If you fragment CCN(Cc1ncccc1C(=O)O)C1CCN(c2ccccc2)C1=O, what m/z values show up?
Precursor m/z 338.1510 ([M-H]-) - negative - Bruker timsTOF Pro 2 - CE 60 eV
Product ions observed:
strong (>30%): 92.0513
medium (5-30%): 145.0412 159.0574 171.0557
weak (<5%): 132.0824
CCS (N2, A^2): 182.7
